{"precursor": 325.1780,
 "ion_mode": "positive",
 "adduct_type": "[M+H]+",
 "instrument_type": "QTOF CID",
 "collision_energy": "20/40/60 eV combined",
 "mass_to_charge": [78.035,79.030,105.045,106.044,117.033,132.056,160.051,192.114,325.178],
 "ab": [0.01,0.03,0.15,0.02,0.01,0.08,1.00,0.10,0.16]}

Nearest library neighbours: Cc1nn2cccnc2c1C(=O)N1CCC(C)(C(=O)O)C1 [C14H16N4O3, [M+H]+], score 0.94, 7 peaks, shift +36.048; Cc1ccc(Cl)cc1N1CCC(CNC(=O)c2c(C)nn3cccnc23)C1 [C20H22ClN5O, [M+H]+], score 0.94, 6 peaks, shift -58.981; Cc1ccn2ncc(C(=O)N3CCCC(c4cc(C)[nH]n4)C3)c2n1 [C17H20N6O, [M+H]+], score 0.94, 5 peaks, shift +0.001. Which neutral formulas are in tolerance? C14H29FN2OS2 (+0.6 ppm), C9H22ClFN10 (+1.8 ppm), C17H20N6O (+2.7 ppm); 35 CHNOPSFCl formulas within 10 ppm. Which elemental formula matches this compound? C17H20N6O. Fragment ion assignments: 192.114 C10H14N3O+; 160.051 C8H6N3O+; 105.045 C6H5N2+. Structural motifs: amide; piperidine; pyrazole; pyrimidine. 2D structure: Cc1cc(C2CCCN(C(=O)c3c(C)nn4cccnc34)C2)n[nH]1. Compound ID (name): 3-(5-methyl-1H-pyrazol-3-yl)-1-{2-methylpyrazolo[1,5-a]pyrimidine-3-carbonyl}piperidine.
